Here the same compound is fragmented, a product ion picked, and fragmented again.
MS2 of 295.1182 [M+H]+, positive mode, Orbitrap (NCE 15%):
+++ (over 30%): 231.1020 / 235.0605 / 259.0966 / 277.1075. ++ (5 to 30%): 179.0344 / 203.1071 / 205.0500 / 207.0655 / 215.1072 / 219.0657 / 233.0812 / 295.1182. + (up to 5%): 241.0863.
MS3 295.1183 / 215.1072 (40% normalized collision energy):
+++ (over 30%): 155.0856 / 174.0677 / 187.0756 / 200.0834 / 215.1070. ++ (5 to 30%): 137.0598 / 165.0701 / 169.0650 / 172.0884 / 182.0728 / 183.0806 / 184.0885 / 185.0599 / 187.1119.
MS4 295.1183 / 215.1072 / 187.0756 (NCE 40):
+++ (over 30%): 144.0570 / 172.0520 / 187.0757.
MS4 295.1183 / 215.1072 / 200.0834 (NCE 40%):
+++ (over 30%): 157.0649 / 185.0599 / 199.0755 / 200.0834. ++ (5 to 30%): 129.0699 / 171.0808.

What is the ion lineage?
C15H19O6+, minus CH4O4 gives C14H15O2+, minus C2H4 gives C12H11O2+
C15H19O6+, minus CH4O4 gives C14H15O2+, minus CH3 gives C13H12O2+
1. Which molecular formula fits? C15H18O6
2. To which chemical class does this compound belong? Phenylpropanoids and polyketides > Isocoumarins and derivatives
3. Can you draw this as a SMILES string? COc1cc(O)c2c(=O)oc(CC(O)CC(C)O)cc2c1
4. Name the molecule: 3-(2,4-dihydroxypentyl)-8-hydroxy-6-methoxyisochromen-1-one
